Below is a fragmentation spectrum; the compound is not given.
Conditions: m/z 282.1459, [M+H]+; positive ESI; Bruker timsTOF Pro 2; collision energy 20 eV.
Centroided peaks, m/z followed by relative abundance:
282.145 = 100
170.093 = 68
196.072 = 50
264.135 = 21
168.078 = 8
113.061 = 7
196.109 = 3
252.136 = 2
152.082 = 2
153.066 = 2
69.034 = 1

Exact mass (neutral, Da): 281.1376. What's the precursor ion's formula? C13H20N3O4+. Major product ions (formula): 264.135 C13H18N3O3+; 196.072 C8H10N3O3+; 170.093 C7H12N3O2+. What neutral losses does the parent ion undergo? H2O (water) to 264.135. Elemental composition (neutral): C13H19N3O4. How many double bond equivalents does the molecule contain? 6. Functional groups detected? amide; piperidine. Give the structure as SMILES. CC1OCCC1C(=O)N1CCC(c2n[nH]c(=O)o2)CC1.
